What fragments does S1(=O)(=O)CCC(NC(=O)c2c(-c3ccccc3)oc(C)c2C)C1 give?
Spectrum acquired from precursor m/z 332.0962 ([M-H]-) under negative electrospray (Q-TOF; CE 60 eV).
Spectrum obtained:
63.961:87[O2S-] 129.070:100[C10H9-] 171.078:11
Ion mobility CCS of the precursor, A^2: 202.3
